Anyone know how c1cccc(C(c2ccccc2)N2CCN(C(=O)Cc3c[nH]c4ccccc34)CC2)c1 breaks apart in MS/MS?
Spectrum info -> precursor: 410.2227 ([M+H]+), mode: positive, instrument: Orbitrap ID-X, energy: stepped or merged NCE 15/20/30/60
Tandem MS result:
167.0854 100 C13H11+
165.0696 14 C13H9+
152.0616 12
166.0773 5 C13H10+
410.2223 5 C27H28N3O+
